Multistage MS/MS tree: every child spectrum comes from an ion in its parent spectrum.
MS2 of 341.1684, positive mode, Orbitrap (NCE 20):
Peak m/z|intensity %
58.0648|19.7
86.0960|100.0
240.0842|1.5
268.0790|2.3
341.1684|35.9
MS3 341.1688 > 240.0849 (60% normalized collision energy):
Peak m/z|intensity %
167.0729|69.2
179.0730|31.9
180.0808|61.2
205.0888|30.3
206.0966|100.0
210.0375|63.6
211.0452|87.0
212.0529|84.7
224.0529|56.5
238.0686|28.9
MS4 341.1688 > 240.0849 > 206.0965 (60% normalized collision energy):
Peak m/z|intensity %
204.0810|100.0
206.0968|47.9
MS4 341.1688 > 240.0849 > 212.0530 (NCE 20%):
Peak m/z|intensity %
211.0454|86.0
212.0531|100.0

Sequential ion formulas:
C20H25N2OS+ -(C5H11NO)-> C15H14NS+ -(H2S)-> C15H12N+
C20H25N2OS+ -(C5H11NO)-> C15H14NS+ -(C2H4)-> C13H10NS+
Adduct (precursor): [M+H]+
Formula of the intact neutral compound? C20H24N2OS
Which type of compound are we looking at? Phenothiazines
SMILES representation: CCC(=O)c1ccc2c(c1)N(CCCN(C)C)c1ccccc1S2
Name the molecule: Propionylpromazine
